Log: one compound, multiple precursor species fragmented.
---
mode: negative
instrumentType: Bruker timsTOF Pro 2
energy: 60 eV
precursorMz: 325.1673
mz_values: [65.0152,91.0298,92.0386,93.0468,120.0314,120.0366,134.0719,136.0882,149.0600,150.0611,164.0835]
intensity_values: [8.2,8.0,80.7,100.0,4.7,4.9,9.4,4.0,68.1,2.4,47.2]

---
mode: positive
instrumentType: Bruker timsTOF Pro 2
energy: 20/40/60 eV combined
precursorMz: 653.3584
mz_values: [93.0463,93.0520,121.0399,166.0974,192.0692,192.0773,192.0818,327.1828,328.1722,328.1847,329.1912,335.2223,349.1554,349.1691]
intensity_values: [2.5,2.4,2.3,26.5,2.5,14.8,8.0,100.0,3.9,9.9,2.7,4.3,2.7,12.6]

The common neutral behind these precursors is 326.1746 from 325.1673 as [M-H]-, 326.1756 from 653.3584 as [2M+H]+.
Formula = C18H22N4O2
Fragments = from the [M-H]- precursor, 164.0835 C8H10N3O-; 134.0719 C7H8N3-; 93.0468 C5H5N2-; 92.0386 C5H4N2-; 91.0298 C5H3N2-
Smiles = CCc1ccccc1CNC(=O)Nc1ccnc(C(=O)N(C)C)c1
Name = 4-({[(2-ethylphenyl)methyl]carbamoyl}amino)-N,N-dimethylpyridine-2-carboxamide
